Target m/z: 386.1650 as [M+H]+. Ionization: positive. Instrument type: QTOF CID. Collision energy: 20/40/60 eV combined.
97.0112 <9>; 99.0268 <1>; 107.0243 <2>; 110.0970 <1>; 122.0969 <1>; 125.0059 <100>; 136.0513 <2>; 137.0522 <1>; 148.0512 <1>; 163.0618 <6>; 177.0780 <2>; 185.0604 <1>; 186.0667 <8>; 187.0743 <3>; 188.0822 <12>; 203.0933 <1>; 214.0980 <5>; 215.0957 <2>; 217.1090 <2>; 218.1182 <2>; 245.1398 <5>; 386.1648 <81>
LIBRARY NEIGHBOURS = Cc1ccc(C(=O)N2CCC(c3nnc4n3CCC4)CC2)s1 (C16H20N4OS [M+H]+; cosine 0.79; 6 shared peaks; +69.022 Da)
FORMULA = C19H23N5O2S
RDBE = 11
SMILES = C(C)(NC(=O)c1cscc1C)C1CCN(c2ncnc3onc(C)c23)CC1
NAME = 4-methyl-N-[(1R)-1-(1-{3-methyl-[1,2]oxazolo[5,4-d]pyrimidin-4-yl}piperidin-4-yl)ethyl]thiophene-3-carboxamide
